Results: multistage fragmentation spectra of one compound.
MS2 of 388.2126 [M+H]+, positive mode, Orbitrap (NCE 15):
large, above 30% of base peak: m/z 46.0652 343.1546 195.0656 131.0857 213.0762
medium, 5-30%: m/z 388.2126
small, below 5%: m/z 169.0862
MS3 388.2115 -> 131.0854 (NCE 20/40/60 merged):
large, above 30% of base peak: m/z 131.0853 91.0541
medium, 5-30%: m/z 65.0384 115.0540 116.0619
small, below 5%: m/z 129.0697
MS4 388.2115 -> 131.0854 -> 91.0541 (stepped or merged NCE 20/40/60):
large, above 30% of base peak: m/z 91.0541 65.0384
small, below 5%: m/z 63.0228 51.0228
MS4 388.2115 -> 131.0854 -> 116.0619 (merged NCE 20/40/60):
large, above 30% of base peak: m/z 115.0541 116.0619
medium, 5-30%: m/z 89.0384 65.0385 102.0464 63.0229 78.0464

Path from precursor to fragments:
C22H30NO5+ -(C12H19NO5)-> C10H11+ -(C3H4)-> C7H7+
C22H30NO5+ -(C12H19NO5)-> C10H11+ -(CH3)-> C9H8+
{"formula": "C22H29NO5", "smiles": "CCC(COC(=O)c1cc(OC)c(OC)c(OC)c1)(c1ccccc1)N(C)C"}
